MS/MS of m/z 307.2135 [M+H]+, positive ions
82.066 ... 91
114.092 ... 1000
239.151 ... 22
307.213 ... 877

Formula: C16H26N4O2
Rdbe: 6
Smiles: C1CCCC1n1ncc(NC(=O)C2CC(OC)CN2C)c1C
Instrument: Bruker timsTOF Pro 2
Collision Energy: 20 eV
Ccs: 177.4
